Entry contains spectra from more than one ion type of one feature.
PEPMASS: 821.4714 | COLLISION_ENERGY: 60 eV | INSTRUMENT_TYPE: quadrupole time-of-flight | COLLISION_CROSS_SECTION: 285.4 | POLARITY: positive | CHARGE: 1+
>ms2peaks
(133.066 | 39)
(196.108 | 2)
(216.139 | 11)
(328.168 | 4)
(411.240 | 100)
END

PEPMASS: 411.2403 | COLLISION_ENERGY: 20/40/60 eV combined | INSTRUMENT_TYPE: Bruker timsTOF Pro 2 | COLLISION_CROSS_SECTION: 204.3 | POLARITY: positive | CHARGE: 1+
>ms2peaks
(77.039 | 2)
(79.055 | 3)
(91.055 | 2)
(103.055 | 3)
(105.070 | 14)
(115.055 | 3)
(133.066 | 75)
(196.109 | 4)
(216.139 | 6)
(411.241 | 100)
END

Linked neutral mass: 410.2321 from 821.4714 as [2M+H]+, 410.2330 from 411.2403 as [M+H]+
What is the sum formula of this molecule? C23H30N4O3
Which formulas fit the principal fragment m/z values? from the [M+H]+ precursor, 216.139 C14H18NO+, 196.109 C9H14N3O2+, 133.066 C9H9O+, 115.055 C9H7+, 105.070 C8H9+
In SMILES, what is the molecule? CCc1ccccc1C(=O)N1CCCC(n2ncc(N3CCC(O)CC3)cc2=O)C1
